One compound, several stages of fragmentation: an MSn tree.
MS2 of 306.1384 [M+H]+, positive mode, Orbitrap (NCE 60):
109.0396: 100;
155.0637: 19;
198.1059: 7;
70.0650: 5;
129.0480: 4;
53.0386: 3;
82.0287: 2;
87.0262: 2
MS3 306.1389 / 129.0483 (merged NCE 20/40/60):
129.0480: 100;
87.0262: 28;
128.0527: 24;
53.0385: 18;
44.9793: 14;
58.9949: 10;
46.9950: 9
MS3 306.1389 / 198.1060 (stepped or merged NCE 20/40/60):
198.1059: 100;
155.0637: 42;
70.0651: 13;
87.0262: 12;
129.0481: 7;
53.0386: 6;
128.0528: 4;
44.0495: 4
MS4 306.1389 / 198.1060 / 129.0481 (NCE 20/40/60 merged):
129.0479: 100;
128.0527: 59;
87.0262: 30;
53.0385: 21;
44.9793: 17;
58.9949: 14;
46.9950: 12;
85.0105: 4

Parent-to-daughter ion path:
C14H20N5OS+, minus C9H11N3O gives C5H9N2S+
C14H20N5OS+, minus C5H4N2O gives C9H16N3S+, minus C4H7N gives C5H9N2S+
Formula	C14H19N5OS
Smiles	Cc1nc(N2CCN(C(=O)c3cn[nH]c3C)CC2)sc1C
